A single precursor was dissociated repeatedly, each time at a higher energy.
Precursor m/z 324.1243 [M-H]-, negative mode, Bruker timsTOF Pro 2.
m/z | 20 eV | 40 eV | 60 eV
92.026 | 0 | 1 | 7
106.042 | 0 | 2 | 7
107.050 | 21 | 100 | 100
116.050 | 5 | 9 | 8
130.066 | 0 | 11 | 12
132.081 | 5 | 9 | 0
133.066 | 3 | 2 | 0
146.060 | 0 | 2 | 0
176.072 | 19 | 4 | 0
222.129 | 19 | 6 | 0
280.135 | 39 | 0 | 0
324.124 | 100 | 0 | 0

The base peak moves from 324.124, C19H18NO4-, at the lowest energy to 107.050, C7H7O-, at the highest.
{"formula": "C19H19NO4", "smiles": "Cc1cccc(OCC(=O)N2CC(CC(=O)O)c3ccccc32)c1"}
